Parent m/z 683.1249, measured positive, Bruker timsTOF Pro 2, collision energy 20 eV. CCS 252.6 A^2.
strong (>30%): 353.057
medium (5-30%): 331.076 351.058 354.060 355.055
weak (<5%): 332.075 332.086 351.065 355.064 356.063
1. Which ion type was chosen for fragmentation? [2M+Na]+
2. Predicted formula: C16H14N2O4S
3. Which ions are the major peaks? 353.057 C16H14N2NaO4S+
